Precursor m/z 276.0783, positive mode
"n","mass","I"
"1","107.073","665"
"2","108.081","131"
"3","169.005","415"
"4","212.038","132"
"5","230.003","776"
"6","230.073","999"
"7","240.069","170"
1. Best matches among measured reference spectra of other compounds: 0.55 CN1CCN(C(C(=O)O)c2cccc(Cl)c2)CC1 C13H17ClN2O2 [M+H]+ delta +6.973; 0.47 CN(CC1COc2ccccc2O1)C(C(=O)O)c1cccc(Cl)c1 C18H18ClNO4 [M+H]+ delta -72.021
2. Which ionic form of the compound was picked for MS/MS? [M+H]+
3. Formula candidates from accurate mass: C15H14ClNO2 (-1.0 ppm), C6H16ClFN5O2P (-1.4 ppm), C7H16Cl2FN5O (-2.1 ppm), C11H15FNO4P (-4.5 ppm); 17 CHNOPSFCl formulas within 5 ppm
4. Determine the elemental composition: C15H14ClNO2
5. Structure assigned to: (4-Chloro-phenyl)-o-tolylamino-acetic acid
6. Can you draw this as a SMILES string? Cc1ccccc1NC(C(=O)O)c1ccc(Cl)cc1
7. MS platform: Orbitrap ID-X
8. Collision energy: 20% (normalized)
